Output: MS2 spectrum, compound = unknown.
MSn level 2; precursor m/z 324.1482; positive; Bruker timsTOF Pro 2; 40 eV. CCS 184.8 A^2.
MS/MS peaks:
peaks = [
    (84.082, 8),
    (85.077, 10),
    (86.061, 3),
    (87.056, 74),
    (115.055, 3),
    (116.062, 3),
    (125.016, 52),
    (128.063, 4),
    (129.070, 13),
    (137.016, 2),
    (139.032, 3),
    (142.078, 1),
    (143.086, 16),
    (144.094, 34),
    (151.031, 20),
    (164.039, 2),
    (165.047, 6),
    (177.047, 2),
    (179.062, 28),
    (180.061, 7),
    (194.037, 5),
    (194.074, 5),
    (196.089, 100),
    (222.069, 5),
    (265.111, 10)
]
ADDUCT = [M+H]+
NEUTRAL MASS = 323.1401
PRECURSOR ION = C16H23ClN3O2+
FRAGMENTS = 196.089 C11H15ClN+, 125.016 C7H6Cl+, 87.056 C3H7N2O+
DIAGNOSTIC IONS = 125.016 = chlorobenzyl; 84.082 = tetrahydropyridinium (piperidine type)
FORMULA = C16H22ClN3O2
RDBE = 7
GROUPS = amide, urea, benzene ring, piperidine, aryl chloride
NAME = N-(2-{[4-(4-chlorophenyl)piperidine-1-carbonyl]amino}ethyl)acetamide
SMILES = CC(=O)NCCNC(=O)N1CCC(c2ccc(Cl)cc2)CC1
